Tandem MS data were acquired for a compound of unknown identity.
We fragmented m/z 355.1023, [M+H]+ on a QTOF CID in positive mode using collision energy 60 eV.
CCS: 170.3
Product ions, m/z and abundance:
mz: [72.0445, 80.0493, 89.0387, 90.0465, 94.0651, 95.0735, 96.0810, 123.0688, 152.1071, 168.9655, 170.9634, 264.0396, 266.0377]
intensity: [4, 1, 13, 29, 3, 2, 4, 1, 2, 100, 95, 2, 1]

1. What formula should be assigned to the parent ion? C16H24BrN2O2+
2. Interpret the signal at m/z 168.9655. C7H6Br+
3. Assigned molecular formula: C16H23BrN2O2
4. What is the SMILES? CN(C)C(=O)CC1(O)CCCN(Cc2ccccc2Br)C1
